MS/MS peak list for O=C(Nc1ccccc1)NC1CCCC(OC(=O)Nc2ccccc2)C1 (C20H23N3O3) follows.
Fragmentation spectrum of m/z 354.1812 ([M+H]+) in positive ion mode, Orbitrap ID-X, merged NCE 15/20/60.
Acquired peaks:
> 30 %: 56.0492 81.0695 94.0648 120.0439 138.0547 142.0860 217.1337
5–30 %: 79.0538 92.0490 95.0487 98.0960 137.0706 235.1444 261.1235
